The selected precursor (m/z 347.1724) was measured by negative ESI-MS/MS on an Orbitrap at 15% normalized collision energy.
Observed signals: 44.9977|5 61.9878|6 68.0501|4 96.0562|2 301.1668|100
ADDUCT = [M+HCOO]-
FORMULA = C16H22N4O2
SMILES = CCn1nncc1C(=O)NC(C)c1ccc(OC(C)C)cc1
NAME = 1-ethyl-N-{1-[4-(propan-2-yloxy)phenyl]ethyl}-1H-1,2,3-triazole-5-carboxamide
